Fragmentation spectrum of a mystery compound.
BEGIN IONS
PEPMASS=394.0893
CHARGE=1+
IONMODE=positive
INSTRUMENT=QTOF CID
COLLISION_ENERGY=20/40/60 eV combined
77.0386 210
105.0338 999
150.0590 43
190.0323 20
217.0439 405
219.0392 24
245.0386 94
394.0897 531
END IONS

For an [M+H]+ ion, the uncharged species has mass 394.0893 - 1.0073 = 393.0820 Da.
Accurate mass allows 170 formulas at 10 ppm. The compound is C17H19N3O4S2 (+0.8 ppm, 10 rings plus double bonds).
Observed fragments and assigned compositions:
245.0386 C12H9N2O2S+, loss of C5H11NO2S
217.0439 C11H9N2OS+, loss of C6H11NO3S
150.0590 C5H12NO2S+, loss of C12H8N2O2S
105.0338 C7H5O+, loss of C10H15N3O3S2; benzoyl
77.0386 C6H5+, loss of C11H15N3O4S2; phenyl
Substructure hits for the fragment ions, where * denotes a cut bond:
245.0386 *C(=O)Cc1csc(NC(=O)c2ccccc2)n1
217.0439 *Cc1csc(NC(=O)c2ccccc2)n1
150.0590 *N(C)C1CCS(=O)(=O)C1
105.0338 *C(=O)c1ccccc1
Everything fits C1CS(=O)(=O)CC1N(C)C(=O)Cc1csc(NC(=O)c2ccccc2)n1, a C17H19N3O4S2 molecule.
